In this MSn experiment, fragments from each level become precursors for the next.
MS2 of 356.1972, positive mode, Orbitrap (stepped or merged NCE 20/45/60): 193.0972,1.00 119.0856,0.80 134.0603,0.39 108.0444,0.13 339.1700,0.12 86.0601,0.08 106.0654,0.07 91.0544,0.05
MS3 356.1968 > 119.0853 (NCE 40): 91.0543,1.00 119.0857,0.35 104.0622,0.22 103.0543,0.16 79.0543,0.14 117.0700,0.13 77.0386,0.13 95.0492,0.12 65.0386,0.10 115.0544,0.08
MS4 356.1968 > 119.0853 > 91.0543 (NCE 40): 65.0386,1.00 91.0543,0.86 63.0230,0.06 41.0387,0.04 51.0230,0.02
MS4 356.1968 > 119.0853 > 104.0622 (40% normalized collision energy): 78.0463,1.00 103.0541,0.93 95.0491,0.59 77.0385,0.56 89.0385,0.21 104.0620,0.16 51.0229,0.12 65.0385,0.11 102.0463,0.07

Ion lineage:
C20H26N3O3+ -(C11H15N3O3)-> C9H11+ -(C2H4)-> C7H7+
C20H26N3O3+ -(C11H15N3O3)-> C9H11+ -(CH3)-> C8H8+
{"adduct": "[M+NH4]+", "formula": "C20H22N2O3", "smiles": "CNC(=O)C1CN(C(=O)Cc2cc(C)ccc2C)c2ccccc2O1"}
